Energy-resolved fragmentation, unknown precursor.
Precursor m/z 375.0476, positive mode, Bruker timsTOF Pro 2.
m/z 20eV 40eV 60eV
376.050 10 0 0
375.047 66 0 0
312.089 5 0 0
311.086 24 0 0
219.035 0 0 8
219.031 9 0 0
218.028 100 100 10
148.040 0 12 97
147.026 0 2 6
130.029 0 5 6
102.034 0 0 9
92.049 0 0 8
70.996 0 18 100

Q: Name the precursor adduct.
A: [M+H]+
Q: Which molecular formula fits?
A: C17H14N2O4S2
Q: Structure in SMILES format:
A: Cc1ccc(S(=O)(=O)Cc2csc(-c3cccc(C(=O)O)c3)n2)nc1
Q: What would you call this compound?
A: 3-(4-{[(5-methylpyridin-2-yl)sulfonyl]methyl}-1,3-thiazol-2-yl)benzoic acid
